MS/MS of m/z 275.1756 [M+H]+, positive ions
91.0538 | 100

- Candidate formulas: C16H22N2O2 (+0.7 ppm), C9H22N8S (-1.8 ppm), C13H23FN2O3 (-3.5 ppm), C11H23ClN6 (+3.8 ppm)
- So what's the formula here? C16H22N2O2
- Diagnostic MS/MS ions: 91.0538 = benzyl/tropylium
- Substructures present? primary amine; carbamate; benzene ring
- Structure, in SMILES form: NC12CCCC(NC(=O)OCc3ccccc3)(CC1)C2
- Instrument: Orbitrap ID-X
- Which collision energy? 60% (normalized)
